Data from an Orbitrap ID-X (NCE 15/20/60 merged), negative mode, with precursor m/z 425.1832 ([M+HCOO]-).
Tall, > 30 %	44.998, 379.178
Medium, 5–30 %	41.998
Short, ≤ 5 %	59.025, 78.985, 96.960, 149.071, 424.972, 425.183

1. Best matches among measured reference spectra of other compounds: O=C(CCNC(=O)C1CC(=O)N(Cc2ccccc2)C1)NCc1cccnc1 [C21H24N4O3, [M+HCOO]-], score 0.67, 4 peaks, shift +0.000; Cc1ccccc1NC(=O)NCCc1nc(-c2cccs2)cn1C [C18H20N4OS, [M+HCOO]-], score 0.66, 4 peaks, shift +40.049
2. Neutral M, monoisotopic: 380.1848
3. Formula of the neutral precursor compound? C21H24N4O3
4. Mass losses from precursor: CH2O2 (formic acid from the adduct) to 379.178
5. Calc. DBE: 12
6. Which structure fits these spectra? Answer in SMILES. NC(=O)NCc1ccc(C(=O)NCC2CC(=O)N(Cc3ccccc3)C2)cc1
